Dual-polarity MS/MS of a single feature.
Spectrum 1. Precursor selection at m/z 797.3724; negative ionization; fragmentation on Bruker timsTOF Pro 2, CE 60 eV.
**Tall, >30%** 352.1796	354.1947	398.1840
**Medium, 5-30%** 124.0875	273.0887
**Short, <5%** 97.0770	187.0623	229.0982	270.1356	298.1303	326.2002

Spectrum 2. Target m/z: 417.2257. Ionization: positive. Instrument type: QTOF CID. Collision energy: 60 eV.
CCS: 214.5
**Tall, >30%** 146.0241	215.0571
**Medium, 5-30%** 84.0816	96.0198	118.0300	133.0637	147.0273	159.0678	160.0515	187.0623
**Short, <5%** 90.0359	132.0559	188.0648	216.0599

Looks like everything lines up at 399.1898 from 797.3724 as [2M-H]-; 399.1919 from 417.2257 as [M+NH4]+ neutral.
1. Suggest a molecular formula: C20H25N5O4
2. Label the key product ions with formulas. from the [2M-H]- precursor, 398.1840 C20H24N5O4-, 354.1947 C19H24N5O2-, 352.1796 C19H22N5O2-, 273.0887 C14H13N2O4-, 124.0875 C6H10N3-
3. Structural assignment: CC(C)(C)n1cnc(C(=O)Nc2cccc(C(=O)N3CCCCC3C(=O)O)c2)n1
